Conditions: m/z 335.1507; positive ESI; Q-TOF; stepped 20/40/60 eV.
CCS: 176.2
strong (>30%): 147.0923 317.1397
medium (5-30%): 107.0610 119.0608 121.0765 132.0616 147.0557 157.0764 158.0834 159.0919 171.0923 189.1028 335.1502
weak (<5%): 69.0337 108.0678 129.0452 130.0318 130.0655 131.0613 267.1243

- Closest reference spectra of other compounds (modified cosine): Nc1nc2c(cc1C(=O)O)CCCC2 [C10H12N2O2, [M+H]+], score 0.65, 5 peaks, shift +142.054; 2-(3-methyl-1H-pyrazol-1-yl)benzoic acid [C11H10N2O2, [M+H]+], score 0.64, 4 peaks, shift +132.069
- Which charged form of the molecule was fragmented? [M+H]+
- State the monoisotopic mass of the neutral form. 334.1430
- Candidate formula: C19H18N4O2
- Label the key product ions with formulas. 317.1397 C19H17N4O+, 171.0923 C11H11N2+, 147.0923 C9H11N2+
- What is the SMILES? CC1CC(=O)Nc2ccccc2N1Cc1nc2ccccc2c(=O)[nH]1
